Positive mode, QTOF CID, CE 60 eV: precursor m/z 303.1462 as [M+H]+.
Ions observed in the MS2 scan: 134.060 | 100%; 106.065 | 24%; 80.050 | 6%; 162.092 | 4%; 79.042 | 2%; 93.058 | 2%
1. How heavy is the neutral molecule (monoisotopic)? 302.1379
2. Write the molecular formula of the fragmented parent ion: C15H19N4O3+
3. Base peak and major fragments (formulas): 162.092 C10H12NO+, 134.060 C8H8NO+, 106.065 C7H8N+, 80.050 C5H6N+
4. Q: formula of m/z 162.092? C10H12NO+
5. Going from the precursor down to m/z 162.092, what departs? C5H7N3O2
6. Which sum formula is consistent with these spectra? C15H18N4O3
7. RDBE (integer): 9
8. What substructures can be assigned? urea; pyridine
9. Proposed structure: Cc1conc1NC(=O)NC1CCCOC1c1ccncc1
